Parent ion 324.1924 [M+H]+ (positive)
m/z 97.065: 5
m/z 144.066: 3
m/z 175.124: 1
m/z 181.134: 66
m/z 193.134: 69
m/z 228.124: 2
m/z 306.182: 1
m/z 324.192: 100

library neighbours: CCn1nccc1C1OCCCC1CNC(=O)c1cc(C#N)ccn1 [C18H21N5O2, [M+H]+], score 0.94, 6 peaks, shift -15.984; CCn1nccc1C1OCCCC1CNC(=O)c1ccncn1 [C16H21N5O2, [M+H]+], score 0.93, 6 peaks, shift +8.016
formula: C16H25N3O4
precursor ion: C16H26N3O4+
fragments: 193.134 C11H17N2O+; 181.134 C10H17N2O+; 97.065 C6H9O+
smiles: CCn1nccc1C1OCCCC1CNC(=O)C1(CO)COC1
name: N-{[(2R,3S)-2-(1-ethyl-1H-pyrazol-5-yl)oxan-3-yl]methyl}-3-(hydroxymethyl)oxetane-3-carboxamide
instrument: Bruker timsTOF Pro 2
collision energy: 20 eV
ccs: 172.5
